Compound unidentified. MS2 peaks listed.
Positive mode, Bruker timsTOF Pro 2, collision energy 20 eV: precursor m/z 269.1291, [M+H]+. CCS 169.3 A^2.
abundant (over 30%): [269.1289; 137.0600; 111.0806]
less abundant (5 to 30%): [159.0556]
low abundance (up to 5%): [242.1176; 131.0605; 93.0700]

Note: [M+H]+ assumed; M = 269.1291 - 1.0073 = 268.1218 Da.
10 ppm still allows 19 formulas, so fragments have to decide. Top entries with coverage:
C13H17FN2O3 -1.9 ppm, 96%
C7H18FN6O2P +2.0 ppm, 100%
C16H16N2O2 +2.4 ppm, 100%
Result: C16H16N2O2 (+2.4 ppm, RDBE 10). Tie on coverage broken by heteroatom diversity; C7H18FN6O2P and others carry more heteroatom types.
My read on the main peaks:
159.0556 C9H7N2O+, loss of C7H10O
137.0600 C8H9O2+, loss of C8H8N2
111.0806 C7H11O+, loss of C9H6N2O
Substructures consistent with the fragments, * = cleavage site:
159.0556 *C(=O)Nc1ccc(CC#N)cc1
137.0600 *C(=O)c1c(C)oc(C)c1C
111.0806 *c1c(C)oc(C)c1C
Conclusion: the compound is Cc1oc(C)c(C)c1C(=O)Nc1ccc(CC#N)cc1, formula C16H16N2O2.
